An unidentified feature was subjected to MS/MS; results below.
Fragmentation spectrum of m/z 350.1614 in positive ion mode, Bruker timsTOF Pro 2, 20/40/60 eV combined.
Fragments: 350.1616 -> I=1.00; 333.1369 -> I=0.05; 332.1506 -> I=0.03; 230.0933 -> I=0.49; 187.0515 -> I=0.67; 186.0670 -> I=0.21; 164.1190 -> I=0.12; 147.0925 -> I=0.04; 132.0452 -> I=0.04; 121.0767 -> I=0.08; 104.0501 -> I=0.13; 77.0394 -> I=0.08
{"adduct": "[M+H]+", "formula": "C19H19N5O2", "smiles": "O=C(c1nn(-c2ccccc2)cc1O)N1CCNC(c2cccnc2)C1"}
